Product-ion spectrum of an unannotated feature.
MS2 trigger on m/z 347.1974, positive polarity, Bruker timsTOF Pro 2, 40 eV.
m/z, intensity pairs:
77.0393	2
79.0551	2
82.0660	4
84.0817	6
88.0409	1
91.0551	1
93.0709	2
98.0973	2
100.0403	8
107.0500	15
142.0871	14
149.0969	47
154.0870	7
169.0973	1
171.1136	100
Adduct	[M+H]+
Formula	C19H26N2O4
Rdbe	8
Groups	amide; carbamate; benzene ring; pyrrolidine
Smiles	CCCOc1cccc(CC(=O)N2CCC(CN3CCOC3=O)C2)c1
